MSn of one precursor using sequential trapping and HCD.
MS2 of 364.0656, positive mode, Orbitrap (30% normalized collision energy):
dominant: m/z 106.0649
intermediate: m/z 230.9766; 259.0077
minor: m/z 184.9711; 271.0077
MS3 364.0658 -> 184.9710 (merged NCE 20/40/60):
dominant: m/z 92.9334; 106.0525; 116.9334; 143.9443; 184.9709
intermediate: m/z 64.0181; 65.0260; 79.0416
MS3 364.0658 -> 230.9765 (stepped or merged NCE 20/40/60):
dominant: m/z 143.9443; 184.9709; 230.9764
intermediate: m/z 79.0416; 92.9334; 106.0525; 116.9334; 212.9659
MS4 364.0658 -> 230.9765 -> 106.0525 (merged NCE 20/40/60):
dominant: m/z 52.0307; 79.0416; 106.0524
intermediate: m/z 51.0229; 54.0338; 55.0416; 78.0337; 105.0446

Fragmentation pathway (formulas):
C16H19BrN3O2+ -(C10H13NO2)-> C6H6BrN2+
C16H19BrN3O2+ -(C9H11N)-> C7H8BrN2O2+
1. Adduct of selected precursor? [M+H]+
2. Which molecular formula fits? C16H18BrN3O2
3. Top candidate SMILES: CCOC(=O)c1nc(N(C)CCc2ccccn2)ccc1Br
4. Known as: ethyl 3-bromo-6-{methyl[2-(pyridin-2-yl)ethyl]amino}pyridine-2-carboxylate
